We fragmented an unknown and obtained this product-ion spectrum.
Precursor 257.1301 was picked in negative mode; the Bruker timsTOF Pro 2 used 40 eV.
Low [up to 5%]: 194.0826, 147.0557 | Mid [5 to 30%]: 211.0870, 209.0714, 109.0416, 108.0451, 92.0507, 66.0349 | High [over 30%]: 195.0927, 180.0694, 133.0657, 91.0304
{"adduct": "[M-H]-", "precursor_ion": "C15H17N2O2-", "formula": "C15H18N2O2", "rdbe": "8", "smiles": "COCC(C)(NC(=O)c1ccc[nH]1)c1ccccc1"}
